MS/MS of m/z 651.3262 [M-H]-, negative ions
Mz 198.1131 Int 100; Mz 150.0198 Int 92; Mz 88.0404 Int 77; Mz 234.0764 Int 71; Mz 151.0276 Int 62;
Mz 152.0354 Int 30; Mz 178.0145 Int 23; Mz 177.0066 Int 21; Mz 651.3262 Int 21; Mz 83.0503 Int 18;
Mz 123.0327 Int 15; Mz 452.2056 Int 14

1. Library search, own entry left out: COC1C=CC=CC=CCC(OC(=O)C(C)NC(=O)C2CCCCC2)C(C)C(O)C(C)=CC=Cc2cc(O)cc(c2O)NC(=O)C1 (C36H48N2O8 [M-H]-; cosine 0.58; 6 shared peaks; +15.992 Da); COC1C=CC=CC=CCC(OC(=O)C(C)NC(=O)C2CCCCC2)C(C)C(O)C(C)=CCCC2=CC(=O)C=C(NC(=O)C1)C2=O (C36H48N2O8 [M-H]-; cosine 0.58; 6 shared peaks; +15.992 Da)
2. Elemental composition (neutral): C36H48N2O9
3. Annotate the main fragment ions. 198.1131 C10H16NO3-, 123.0327 C6H5NO2-, 88.0404 C3H6NO2-, 83.0503 C5H7O-
4. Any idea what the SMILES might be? O=C1CC(OC)C=CC=CC=CCC(OC(=O)C(C)NC(=O)C2CCCCC2)C(C)C(O)C(C)=CCCC2=C(O)C(=O)C=C(N1)C2=O
5. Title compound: Hydroxymycotrienin A
6. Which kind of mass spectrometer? Orbitrap ID-X
7. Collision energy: NCE 20/45/60 merged
